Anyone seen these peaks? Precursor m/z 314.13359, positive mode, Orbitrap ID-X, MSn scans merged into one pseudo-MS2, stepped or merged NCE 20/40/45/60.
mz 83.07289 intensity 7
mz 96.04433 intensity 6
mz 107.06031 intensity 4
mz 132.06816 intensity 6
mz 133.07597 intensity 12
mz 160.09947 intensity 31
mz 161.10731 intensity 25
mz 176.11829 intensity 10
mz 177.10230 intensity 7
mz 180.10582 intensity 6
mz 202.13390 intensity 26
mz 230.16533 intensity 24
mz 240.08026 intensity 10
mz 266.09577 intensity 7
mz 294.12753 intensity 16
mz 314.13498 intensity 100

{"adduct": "[M+H]+", "neutral_mass": "313.1260", "formula": "C14H20FN3O2S", "precursor_ion": "C14H21FN3O2S+", "fragments": "294.12753 C14H20N3O2S+, 161.10731 C10H13N2+, 160.09947 C10H12N2+", "smiles": "O=S(=O)(c1ccnc(N2CCCC(F)C2)c1)N1CCCC1"}
